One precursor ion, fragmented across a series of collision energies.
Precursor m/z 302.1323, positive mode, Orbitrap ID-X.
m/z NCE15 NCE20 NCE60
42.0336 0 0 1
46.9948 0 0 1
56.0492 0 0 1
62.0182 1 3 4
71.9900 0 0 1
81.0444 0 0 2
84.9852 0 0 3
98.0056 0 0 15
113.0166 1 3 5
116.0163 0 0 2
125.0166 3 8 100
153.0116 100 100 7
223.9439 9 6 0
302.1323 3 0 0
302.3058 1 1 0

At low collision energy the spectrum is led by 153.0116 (C6H5N2OS+); at high energy, 125.0166 (C5H5N2S+) takes over.
{"adduct": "[M+H]+", "fragments": "153.0116 C6H5N2OS+, 125.0166 C5H5N2S+", "formula": "C16H19N3OS", "smiles": "CCC(C)c1ccc(NC(=O)CSc2ncccn2)cc1"}
